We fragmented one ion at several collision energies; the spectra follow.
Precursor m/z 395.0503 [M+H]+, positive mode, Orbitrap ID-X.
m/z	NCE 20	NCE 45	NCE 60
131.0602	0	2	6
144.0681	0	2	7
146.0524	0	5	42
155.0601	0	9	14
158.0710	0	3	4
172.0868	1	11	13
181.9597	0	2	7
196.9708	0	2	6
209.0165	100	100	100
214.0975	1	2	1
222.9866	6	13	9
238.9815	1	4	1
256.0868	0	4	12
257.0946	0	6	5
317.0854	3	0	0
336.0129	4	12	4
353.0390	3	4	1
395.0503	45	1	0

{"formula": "C19H15BrN4O", "smiles": "CC(=O)N1N=C(c2ccc(Br)cc2)CC1c1ccc2nccnc2c1"}
